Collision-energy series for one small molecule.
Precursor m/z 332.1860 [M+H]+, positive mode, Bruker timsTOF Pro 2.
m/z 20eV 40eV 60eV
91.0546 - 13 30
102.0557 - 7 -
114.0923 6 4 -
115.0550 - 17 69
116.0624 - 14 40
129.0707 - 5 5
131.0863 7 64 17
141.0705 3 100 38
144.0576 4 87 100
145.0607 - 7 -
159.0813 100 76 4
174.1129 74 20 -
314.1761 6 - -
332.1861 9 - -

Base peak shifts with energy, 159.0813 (C11H11O+) first, then 144.0576 (C10H8O+) at the top of the ramp.
FRAGMENTS	174.1129 C8H16NO3+, 159.0813 C11H11O+, 144.0576 C10H8O+, 141.0705 C11H9+, 131.0863 C10H11+, 116.0624 C9H8+, 115.0550 C9H7+, 91.0546 C7H7+
FORMULA	C19H25NO4
SMILES	Cc1ccccc1C1CC1C(=O)N(CCC(=O)O)C1CCOCC1
NAME	3-{1-[2-(2-methylphenyl)cyclopropyl]-N-(oxan-4-yl)formamido}propanoic acid
